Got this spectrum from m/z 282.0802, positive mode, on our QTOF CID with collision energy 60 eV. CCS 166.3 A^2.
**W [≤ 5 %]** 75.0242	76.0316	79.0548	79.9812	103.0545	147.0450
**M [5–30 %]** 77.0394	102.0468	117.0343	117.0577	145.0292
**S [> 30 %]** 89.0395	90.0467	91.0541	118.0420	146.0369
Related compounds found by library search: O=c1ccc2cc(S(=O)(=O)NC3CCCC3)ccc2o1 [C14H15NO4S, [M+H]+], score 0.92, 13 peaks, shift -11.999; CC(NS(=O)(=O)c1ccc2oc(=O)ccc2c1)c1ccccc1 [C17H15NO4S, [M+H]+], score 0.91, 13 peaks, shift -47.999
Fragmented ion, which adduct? [M+H]+
What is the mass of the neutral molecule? 281.0722
Formula: C13H15NO4S
Assign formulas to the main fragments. 146.0369 C9H6O2+; 145.0292 C9H5O2+; 118.0420 C8H6O+; 117.0343 C8H5O+; 102.0468 C8H6+; 77.0394 C6H5+
Output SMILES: CC(C)(C)NS(=O)(=O)c1ccc2oc(=O)ccc2c1
Q: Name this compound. N-tert-butyl-2-oxo-2H-chromene-6-sulfonamide
